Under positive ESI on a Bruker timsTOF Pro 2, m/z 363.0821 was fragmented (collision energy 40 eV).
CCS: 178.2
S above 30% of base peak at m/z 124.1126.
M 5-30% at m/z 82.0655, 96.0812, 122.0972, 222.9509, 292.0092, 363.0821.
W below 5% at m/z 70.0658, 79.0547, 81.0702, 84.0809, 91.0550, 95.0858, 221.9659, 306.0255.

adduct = [M+H]+
formula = C16H19BrN4O
smiles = O=C(NC1CCN(C2CC2)CC1)c1n[nH]c2ccc(Br)cc12
